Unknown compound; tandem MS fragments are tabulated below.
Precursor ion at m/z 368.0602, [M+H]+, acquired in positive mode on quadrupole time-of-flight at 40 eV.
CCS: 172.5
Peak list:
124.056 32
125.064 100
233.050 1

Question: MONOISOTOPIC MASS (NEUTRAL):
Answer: 367.0526
Question: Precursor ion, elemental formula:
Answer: C16H15FNO6S+
Question: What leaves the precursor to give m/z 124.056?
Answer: C9H8O6S
Question: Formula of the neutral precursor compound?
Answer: C16H14FNO6S
Question: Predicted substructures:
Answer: carboxylic acid, aniline nitrogen, sulfonamide, benzene ring, aryl fluoride
Question: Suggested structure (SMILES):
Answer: CN(c1ccc(F)cc1)S(=O)(=O)c1cc2c(c(C(=O)O)c1)OCCO2
